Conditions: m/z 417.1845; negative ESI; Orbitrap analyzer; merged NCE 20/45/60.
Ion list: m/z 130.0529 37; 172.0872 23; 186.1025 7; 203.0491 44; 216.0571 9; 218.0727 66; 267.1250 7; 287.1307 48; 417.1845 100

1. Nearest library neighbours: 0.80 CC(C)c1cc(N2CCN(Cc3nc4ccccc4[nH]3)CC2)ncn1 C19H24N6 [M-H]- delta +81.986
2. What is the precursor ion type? [M-H]-
3. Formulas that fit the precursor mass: C23H23FN6O (+0.1 ppm), C23H31O5P (+2.1 ppm), C22H33ClF2OS (+2.2 ppm); 67 CHNOPSFCl formulas within 5 ppm
4. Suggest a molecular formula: C23H23FN6O
5. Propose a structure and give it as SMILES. COc1ccc(-c2ncnc(N3CCN(Cc4nc5ccccc5[nH]4)CC3)c2F)cc1
